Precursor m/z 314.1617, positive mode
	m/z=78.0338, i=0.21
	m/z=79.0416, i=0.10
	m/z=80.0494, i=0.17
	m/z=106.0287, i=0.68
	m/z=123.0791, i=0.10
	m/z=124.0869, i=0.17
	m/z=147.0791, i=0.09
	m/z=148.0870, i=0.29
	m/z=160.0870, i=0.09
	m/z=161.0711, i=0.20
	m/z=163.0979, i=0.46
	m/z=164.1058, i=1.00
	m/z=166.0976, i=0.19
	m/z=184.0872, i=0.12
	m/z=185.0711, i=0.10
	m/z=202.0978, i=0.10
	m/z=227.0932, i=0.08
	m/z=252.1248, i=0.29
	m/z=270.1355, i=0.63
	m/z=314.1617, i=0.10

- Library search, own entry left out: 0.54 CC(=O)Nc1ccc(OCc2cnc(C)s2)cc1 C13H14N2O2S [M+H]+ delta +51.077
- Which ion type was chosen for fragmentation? [M+H]+
- Mass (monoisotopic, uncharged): 313.1539
- Which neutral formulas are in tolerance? C13H28FNO2S2 (-0.4 ppm), C16H19N5O2 (+1.8 ppm), C15H24ClN3O2 (-4.1 ppm); 13 CHNOPSFCl formulas within 5 ppm
- Which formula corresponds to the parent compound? C16H19N5O2
- Double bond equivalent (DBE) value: 10
- Identify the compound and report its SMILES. c1(C)nc(N2CCOCC2)nc(C)c1NC(=O)c1ccncc1
- Instrument: Orbitrap ID-X
- CE: NCE 60
